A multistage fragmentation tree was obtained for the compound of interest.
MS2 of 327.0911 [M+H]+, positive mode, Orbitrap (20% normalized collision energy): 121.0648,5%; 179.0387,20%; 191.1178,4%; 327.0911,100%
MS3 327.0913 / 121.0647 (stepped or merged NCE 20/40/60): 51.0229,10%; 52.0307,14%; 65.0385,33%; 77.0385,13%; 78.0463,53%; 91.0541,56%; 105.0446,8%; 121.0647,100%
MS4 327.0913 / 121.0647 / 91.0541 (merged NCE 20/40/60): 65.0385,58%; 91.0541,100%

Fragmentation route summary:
C16H15N4O2S+, minus C8H6N4OS gives C8H9O+, minus CH2O gives C7H7+
Formula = C16H14N4O2S
Smiles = COc1ccc(CC(=O)Nc2nnc(-c3cccnc3)s2)cc1
Name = EiM08-38386
